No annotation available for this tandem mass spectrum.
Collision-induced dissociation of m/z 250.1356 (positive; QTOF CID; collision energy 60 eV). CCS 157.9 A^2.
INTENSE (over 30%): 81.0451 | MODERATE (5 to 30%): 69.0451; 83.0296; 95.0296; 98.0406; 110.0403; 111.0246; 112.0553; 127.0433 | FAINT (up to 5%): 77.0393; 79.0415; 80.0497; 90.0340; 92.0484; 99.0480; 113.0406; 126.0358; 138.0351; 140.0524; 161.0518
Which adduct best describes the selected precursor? [M+H]+. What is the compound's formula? C13H16FN3O. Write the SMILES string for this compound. CCCOc1cc(F)ccc1NCc1ncc[nH]1.
